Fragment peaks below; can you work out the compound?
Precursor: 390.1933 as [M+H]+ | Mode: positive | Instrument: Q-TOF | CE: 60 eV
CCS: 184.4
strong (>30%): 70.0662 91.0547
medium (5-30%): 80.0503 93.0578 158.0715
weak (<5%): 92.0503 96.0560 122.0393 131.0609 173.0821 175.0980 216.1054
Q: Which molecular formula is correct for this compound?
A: C22H23N5O2
Q: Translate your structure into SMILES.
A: c1cnccc1Cn1cc(NC(=O)C2CCCN2C(=O)Cc2ccccc2)cn1
